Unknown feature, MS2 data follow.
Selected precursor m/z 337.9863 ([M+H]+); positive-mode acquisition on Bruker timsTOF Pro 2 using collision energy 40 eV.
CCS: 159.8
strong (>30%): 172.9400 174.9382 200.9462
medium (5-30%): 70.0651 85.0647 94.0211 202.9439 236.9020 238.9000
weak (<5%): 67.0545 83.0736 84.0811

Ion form [M+H]+; neutral M computed as 337.9863 - 1.0073 = 336.9790.
Elemental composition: C11H13BrFNO3S, +2.0 ppm, RDBE 5.
Identify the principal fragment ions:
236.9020 C6H3BrFO2S+, loss of C5H11NO
172.9400 C6H3BrF+, loss of C5H11NO3S
94.0211 C6H3F+, loss of C5H11BrNO3S
85.0647 C5H9O+, loss of C6H5BrFNO2S
70.0651 C4H8N+, loss of C7H6BrFO3S; pyrrolinium (proline/pyrrolidine immonium)
Product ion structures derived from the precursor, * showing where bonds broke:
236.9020 *S(=O)(=O)c1ccc(F)c(Br)c1
172.9400 *c1ccc(F)c(Br)c1
94.0211 *c1ccc(F)c(*)c1
85.0647 *CCCC(*)CO
The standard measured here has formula C11H13BrFNO3S and structure O=S(=O)(c1ccc(F)c(Br)c1)N1CCCC1CO.
